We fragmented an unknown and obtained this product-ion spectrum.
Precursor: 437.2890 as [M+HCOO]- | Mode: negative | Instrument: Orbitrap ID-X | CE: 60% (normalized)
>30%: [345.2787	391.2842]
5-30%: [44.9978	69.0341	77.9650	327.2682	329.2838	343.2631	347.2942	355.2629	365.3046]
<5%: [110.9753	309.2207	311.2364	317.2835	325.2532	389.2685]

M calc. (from [M+HCOO]-): 437.2890 - 44.9982 = 392.2908 Da
11 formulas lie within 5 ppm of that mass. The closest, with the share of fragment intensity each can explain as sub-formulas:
C25H41FS -1.3 ppm, 62%
C18H41N4O3P -2.1 ppm, 60%
C19H41ClN4O2 -2.6 ppm, 58%
C25H38F2O +4.4 ppm, 62%
C24H40O4 -4.7 ppm, 90%
Anyone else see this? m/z 365.3046 fits C23H41O3- from C24H40O4 but nothing from C25H41FS.
Taking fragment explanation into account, C24H40O4 ranks highest (-4.7 ppm; RDBE 5).
Main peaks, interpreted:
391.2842 C24H39O4-, loss of formic acid from the adduct (CH2O2)
355.2629 C24H35O2-, loss of CH6O4
347.2942 C23H39O2-, loss of C2H2O4
345.2787 C23H37O2-, loss of C2H4O4
343.2631 C23H35O2-, loss of C2H6O4
327.2682 C23H35O-, loss of C2H6O5
44.9978 CHO2-, loss of C24H40O4
Bond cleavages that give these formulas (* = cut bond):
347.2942 *CCC(C)C1CCC2C3CCC4CC(O)CCC4(C)C3CC(O)C12C
345.2787 *CCC(C)C1CCC2C3CCC4CC(O)CCC4(C)C3CC(O)C12C
Identity: Deoxycholic acid, C24H40O4, structure CC(CCC(=O)O)C1CCC2C3CCC4CC(O)CCC4(C)C3CC(O)C12C.
Biosynthetic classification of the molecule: Terpenoids; Steroids
Documented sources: Homo sapiens
